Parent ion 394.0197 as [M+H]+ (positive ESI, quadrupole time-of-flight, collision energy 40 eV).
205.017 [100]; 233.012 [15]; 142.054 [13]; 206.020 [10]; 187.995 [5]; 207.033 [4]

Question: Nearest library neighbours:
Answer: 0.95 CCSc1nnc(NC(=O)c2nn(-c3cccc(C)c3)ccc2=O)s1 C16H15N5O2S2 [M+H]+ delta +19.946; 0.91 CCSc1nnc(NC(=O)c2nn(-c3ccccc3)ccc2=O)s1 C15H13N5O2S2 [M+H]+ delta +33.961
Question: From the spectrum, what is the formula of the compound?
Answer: C15H12ClN5O2S2
Question: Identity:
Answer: 1-(3-chlorophenyl)-N-[5-(ethylsulfanyl)-1,3,4-thiadiazol-2-yl]-4-oxo-1,4-dihydropyridazine-3-carboxamide
Question: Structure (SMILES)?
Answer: CCSc1nnc(NC(=O)c2nn(-c3cccc(Cl)c3)ccc2=O)s1
